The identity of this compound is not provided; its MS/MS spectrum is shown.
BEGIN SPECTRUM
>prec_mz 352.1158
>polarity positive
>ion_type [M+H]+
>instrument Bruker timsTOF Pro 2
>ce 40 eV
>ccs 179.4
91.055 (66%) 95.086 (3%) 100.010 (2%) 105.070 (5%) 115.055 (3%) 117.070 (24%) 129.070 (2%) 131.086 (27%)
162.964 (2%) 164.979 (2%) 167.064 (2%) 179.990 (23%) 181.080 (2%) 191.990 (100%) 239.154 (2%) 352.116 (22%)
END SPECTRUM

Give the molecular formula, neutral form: C16H21N3O2S2. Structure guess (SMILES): NS(=O)(=O)c1cnc(N2CCCCC2CCc2ccccc2)s1.
